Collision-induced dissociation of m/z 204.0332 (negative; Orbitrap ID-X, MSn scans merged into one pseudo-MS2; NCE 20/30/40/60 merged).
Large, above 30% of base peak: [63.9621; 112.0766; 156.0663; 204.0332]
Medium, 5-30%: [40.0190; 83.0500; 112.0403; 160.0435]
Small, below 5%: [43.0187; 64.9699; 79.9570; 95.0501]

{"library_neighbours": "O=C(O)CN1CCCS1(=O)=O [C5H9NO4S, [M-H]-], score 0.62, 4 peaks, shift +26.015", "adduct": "[M-H]-", "formula": "C7H11NO4S", "fragments": "160.0435 C6H10NO2S-, 112.0766 C6H10NO-, 112.0403 C5H6NO2-, 83.0500 C5H7O-, 64.9699 HO2S-, 63.9621 O2S-, 40.0190 C2H2N-", "groups": "carboxylic acid; sulfonamide; pyrrolidine", "smiles": "O=C(O)C12CCCN1S(=O)(=O)CC2"}
